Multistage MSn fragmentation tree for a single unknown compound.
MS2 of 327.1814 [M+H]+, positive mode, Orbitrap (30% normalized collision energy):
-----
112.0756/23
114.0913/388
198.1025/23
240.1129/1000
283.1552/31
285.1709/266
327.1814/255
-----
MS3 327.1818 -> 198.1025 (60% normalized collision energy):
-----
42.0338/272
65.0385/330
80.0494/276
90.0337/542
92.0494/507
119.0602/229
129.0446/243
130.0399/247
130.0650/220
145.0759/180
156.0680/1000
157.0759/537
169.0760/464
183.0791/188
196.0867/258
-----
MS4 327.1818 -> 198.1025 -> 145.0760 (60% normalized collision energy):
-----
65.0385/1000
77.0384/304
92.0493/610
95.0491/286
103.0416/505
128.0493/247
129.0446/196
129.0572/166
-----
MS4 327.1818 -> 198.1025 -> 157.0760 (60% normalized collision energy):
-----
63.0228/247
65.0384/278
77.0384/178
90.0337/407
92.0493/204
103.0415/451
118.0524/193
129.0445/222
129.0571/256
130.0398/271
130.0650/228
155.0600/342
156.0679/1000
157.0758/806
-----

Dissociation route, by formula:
C18H23N4O2+ -(C6H11NO2)-> C12H12N3+ -(C3H3N)-> C9H9N2+
C18H23N4O2+ -(C6H11NO2)-> C12H12N3+ -(C2H3N)-> C10H9N2+
Question: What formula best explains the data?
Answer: C18H22N4O2
Question: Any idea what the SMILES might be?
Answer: CC(=O)c1c(C)nn2c3ccccc3n(CCN3CCOCC3)c12
